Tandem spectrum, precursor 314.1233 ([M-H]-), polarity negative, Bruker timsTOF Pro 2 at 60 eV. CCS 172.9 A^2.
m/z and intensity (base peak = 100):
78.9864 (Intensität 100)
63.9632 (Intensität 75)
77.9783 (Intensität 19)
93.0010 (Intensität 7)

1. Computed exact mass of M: 315.1304
2. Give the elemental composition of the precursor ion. C15H21FNO3S-
3. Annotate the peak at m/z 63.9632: O2S-
4. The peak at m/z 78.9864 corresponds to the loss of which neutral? C14H18FNO
5. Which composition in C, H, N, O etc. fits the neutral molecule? C15H22FNO3S
6. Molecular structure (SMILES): CC(C)CS(=O)(=O)CC(=O)NC(C)(C)c1cccc(F)c1
